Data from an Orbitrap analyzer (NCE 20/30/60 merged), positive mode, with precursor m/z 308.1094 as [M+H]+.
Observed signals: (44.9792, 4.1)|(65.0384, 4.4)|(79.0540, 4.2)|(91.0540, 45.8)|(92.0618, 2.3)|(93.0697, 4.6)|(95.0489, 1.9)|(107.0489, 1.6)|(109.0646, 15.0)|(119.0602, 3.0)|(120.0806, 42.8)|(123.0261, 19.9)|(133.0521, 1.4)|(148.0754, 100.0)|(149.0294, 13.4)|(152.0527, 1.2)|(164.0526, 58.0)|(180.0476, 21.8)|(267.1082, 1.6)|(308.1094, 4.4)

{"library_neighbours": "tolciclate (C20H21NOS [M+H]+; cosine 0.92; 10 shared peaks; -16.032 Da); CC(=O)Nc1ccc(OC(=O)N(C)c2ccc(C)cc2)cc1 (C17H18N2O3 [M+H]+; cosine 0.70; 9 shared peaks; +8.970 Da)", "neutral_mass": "307.1031", "formula": "C19H17NOS", "fragments": "180.0476 C9H10NOS+, 164.0526 C9H10NS+, 149.0294 C8H7NS+, 120.0806 C8H10N+, 91.0540 C7H7+", "class": "Benzenoids > Naphthalenes", "smiles": "c1c(OC(=S)N(C)c2cccc(C)c2)ccc2ccccc12", "name": "tolnaftate"}
